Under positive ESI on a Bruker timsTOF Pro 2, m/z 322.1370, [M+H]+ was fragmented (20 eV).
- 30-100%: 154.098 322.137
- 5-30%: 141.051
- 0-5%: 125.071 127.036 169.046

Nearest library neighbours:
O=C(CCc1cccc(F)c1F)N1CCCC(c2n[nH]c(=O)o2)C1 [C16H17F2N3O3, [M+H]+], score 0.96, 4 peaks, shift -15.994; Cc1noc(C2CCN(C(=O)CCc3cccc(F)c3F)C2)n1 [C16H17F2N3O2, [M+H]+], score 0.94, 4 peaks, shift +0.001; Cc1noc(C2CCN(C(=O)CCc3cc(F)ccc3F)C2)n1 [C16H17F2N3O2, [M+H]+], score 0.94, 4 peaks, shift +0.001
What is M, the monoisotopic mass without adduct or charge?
321.1289
Neutral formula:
C16H17F2N3O2
Functional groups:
amide; benzene ring; pyrrolidine; aryl fluoride
Name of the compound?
3-(2,4-difluorophenyl)-1-[3-(3-methyl-1,2,4-oxadiazol-5-yl)pyrrolidin-1-yl]propan-1-one
Candidate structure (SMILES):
Cc1noc(C2CCN(C(=O)CCc3ccc(F)cc3F)C2)n1
